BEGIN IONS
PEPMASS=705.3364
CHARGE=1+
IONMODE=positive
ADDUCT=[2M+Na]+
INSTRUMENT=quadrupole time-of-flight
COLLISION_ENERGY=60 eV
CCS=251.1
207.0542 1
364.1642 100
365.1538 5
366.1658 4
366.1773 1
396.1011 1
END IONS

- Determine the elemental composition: C19H23N3O3
- Structure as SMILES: O=C(O)CCC1CCCN(C(=O)Cc2ccc(-n3cccn3)cc2)C1
